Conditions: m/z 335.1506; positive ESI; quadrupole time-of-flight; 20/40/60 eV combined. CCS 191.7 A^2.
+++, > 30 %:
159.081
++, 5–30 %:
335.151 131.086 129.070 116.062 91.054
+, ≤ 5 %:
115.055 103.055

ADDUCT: [M+H]+
FORMULA: C19H18N4O2
SMILES: O=C(NCc1nc(-c2ccccn2)no1)c1ccc2c(c1)CCCC2
